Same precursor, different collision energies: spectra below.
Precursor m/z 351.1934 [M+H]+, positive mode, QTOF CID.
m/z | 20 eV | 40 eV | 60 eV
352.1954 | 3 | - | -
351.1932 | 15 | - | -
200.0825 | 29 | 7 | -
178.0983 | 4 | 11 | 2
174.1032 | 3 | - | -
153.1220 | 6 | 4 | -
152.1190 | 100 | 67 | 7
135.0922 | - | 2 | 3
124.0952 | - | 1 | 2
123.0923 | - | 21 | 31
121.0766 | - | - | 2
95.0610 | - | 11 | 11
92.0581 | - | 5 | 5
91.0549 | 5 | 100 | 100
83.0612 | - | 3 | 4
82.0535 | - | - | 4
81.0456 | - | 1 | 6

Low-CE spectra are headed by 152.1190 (C8H14N3+); high-CE spectra are headed by 91.0549 (C7H7+).
Question: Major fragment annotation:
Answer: 200.0825 C11H10N3O+, 178.0983 C9H12N3O+, 152.1190 C8H14N3+, 123.0923 C7H11N2+, 95.0610 C5H7N2+, 91.0549 C7H7+
Question: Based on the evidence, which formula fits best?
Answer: C19H22N6O
Question: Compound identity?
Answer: N-(1-benzyl-1H-pyrazol-3-yl)-3-(1H-imidazol-2-yl)piperidine-1-carboxamide
Question: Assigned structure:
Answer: O=C(Nc1ccn(Cc2ccccc2)n1)N1CCCC(c2ncc[nH]2)C1
